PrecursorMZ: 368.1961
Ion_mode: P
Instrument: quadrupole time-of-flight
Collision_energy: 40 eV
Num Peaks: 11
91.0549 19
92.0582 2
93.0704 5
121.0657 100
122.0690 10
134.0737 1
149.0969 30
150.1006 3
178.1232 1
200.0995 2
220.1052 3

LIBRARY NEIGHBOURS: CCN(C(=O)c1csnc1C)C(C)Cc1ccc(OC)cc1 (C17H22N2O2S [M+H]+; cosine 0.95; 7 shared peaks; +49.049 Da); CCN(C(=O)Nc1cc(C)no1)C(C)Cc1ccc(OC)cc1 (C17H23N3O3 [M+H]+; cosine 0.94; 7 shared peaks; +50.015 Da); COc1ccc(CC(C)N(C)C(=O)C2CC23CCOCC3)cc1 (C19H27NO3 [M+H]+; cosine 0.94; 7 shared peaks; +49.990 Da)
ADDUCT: [M+H]+
CANDIDATE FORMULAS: C16H25F4N3O2 (+1.5 ppm), C19H24F3N3O (+4.6 ppm), C14H27F2N5O2S (+9.5 ppm); 48 CHNOPSFCl formulas within 10 ppm
FORMULA: C19H24F3N3O
GROUPS: methoxy, secondary amine, benzene ring, imidazole, trifluoromethyl
SMILES: COc1ccccc1CC(C)NCC1CCc2nc(C(F)(F)F)cn2C1
